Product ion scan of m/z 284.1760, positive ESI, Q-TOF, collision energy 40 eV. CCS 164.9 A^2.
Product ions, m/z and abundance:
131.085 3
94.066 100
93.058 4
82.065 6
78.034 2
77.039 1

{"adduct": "[M+H]+", "candidate_formulas": "C9H23ClFN7 (-0.1 ppm), C17H21N3O (+0.9 ppm), C7H19F2N9O (+2.3 ppm), C9H25N5O3S (+3.2 ppm), C10H26N3O4P (+9.3 ppm); 15 CHNOPSFCl formulas within 10 ppm", "formula": "C17H21N3O", "fragments": "94.066 C6H8N+, 93.058 C6H7N+, 82.065 C5H8N+", "smiles": "Cn1ccc(CNC(=O)NC2(C)Cc3ccccc3C2)c1"}
